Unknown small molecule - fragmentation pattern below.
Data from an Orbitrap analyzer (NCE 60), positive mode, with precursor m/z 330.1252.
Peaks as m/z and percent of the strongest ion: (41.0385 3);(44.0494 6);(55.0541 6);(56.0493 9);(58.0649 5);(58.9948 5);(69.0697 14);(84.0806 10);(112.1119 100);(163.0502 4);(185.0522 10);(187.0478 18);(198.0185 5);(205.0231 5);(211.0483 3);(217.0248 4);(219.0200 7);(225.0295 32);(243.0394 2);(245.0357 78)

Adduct [M+H]+ -> M = 330.1252 - 1.0073 = 329.1179 Da
Candidate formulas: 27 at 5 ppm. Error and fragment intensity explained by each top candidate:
C8H18F2N7O3P +0.7 ppm, 85%
C17H16FN3O3 +1.1 ppm, 86%
C15H18F3N3S +1.7 ppm, 94%
m/z 187.0478 fits C8H6F3N2+ from C15H18F3N3S but has no sub-formula in C17H16FN3O3.
C15H18F3N3S explains the most fragment signal, so it is taken as the formula (+1.7 ppm, 7 rings plus double bonds).
Proposed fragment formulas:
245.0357 C10H8F3N2S+, loss of piperidine (C5H11N)
225.0295 C10H7F2N2S+, loss of C5H12FN
187.0478 C8H6F3N2+, loss of C7H13NS
112.1119 C7H14N+, loss of C8H5F3N2S
84.0806 C5H10N+, loss of C10H9F3N2S; tetrahydropyridinium (piperidine type)
69.0697 C5H9+, loss of C10H10F3N3S
56.0493 C3H6N+, loss of C12H13F3N2S
Explained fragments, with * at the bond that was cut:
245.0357 *CCSc1nc(C(F)(F)F)cc(C)c1C#N
187.0478 *c1nc(C(F)(F)F)cc(C)c1C#N
112.1119 *CCN1CCCCC1
84.0806 *N1CCCCC1
Taken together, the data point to c1(C#N)c(C)cc(C(F)(F)F)nc1SCCN1CCCCC1 (C15H18F3N3S).
